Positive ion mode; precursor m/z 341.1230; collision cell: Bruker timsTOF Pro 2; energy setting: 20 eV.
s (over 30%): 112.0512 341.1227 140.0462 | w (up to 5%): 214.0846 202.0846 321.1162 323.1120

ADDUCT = [M+H]+
FORMULA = C15H15F3N4O2
GROUPS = amide, benzene ring, trifluoromethyl
SMILES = Cn1cnn(CC(=O)N2CCCc3c2cccc3C(F)(F)F)c1=O
